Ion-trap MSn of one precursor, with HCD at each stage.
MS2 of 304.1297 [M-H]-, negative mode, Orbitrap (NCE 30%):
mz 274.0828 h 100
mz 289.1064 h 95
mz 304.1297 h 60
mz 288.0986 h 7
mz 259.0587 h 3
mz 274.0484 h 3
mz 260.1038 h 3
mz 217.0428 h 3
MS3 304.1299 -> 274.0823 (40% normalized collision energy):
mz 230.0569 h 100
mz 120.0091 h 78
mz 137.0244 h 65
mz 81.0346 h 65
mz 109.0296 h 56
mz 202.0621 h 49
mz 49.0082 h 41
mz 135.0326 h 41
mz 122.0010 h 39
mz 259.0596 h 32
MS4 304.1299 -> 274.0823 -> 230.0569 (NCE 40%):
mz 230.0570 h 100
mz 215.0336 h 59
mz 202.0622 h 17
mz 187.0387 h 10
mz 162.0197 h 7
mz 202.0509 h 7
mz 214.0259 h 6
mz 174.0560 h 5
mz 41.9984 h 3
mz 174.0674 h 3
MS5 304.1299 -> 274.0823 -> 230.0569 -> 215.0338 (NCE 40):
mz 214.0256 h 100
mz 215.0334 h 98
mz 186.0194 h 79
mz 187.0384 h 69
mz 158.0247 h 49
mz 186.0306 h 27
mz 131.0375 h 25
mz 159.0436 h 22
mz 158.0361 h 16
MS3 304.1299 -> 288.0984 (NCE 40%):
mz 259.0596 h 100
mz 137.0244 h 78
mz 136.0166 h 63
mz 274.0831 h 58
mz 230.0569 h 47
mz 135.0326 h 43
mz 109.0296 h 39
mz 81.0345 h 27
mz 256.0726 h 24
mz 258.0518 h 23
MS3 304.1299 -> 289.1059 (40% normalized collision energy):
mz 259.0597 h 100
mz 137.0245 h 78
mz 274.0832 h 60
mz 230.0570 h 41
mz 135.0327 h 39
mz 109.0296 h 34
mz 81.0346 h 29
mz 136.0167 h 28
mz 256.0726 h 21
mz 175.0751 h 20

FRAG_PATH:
C15H18N3O4- -(C2H6)-> C13H12N3O4-
C15H18N3O4- -(CH4)-> C14H14N3O4-
C15H18N3O4- -(CH3)-> C14H15N3O4-
What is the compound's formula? C15H19N3O4
Top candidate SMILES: COc1cc(C(=O)Nc2cc(C)nn2C)cc(OC)c1OC
